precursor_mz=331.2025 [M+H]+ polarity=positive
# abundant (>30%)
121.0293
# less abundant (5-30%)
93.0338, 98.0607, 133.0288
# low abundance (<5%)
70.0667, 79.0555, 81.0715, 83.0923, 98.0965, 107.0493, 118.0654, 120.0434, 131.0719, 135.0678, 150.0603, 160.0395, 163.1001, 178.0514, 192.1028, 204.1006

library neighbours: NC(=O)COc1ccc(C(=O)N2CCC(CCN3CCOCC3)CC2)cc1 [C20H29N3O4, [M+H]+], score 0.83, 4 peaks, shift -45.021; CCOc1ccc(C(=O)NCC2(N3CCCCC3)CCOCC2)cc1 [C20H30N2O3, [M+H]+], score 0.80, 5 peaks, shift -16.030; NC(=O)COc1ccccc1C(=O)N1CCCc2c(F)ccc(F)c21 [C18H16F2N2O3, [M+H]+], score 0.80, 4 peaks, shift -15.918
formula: C19H26N2O3
fragments: 133.0288 C8H5O2+; 121.0293 C7H5O2+; 93.0338 C6H5O+
rdbe: 8
groups: amide, benzene ring, pyrrolidine
smiles: O=C(COc1ccc(C(=O)N2CCCC2)cc1)NC1CCCCC1
instrument: Bruker timsTOF Pro 2
collision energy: 60 eV
ccs: 193.3
